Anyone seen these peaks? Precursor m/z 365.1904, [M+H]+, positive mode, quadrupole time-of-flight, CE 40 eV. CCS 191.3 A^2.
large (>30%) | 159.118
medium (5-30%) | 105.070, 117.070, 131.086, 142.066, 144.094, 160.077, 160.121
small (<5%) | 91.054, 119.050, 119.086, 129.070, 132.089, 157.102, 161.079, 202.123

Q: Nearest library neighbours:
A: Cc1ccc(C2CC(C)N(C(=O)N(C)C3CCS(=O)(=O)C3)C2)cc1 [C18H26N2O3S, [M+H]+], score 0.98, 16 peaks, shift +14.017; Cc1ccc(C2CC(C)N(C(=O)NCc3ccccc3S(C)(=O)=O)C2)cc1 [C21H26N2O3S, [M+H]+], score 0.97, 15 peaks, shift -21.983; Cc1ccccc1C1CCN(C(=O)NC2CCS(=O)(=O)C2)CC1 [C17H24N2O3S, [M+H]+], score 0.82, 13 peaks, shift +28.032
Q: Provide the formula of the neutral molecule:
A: C19H28N2O3S
Q: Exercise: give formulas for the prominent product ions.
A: 159.118 C12H15+; 131.086 C10H11+; 105.070 C8H9+
Q: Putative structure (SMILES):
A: Cc1ccc(C2CC(C)N(C(=O)NCC3CCCCS3(=O)=O)C2)cc1
